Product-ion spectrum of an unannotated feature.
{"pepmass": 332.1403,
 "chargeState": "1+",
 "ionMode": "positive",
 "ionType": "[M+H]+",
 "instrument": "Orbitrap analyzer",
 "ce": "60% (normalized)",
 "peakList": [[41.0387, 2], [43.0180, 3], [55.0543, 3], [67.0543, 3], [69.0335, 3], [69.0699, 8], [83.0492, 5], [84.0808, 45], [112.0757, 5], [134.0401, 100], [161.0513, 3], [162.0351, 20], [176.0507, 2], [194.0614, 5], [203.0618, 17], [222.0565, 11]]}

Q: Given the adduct [M+H]+, what is the neutral mass? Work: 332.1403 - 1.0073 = 331.1330 Da.
With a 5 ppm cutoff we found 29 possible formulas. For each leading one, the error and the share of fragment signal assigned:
C10H26N3O5PS -0.2 ppm, 99%
C17H18FN3O3 -0.6 ppm, 100%
C10H15F2N9O2 +4.1 ppm, 95%
C12H21N5O4S +4.8 ppm, 100%
NOTE: C17H18FN3O3 and C12H21N5O4S tie on coverage -> reporting C17H18FN3O3 (-0.6 ppm, RDBE 10)
Here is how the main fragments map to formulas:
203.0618 C11H8FN2O+, loss of C6H11NO2
162.0351 C9H5FNO+, loss of C8H14N2O2
134.0401 C8H5FN+, loss of C9H14N2O3
84.0808 C5H10N+, loss of C12H9FN2O3; tetrahydropyridinium (piperidine type)
69.0699 C5H9+, loss of C12H10FN3O3
Result: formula C17H18FN3O3, SMILES Cc1oc(-c2ccccc2F)nc1C(=O)NC1C(=O)NCCC1C
